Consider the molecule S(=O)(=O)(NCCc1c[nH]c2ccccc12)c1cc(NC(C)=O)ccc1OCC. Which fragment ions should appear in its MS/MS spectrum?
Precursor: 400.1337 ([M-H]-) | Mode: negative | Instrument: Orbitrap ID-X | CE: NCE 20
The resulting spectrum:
Dominant (30-100%)	257.0583	400.1315
Intermediate (5-30%)	229.0271	358.1207	215.0480
Minor (0-5%)	372.1001	228.0195	136.0756
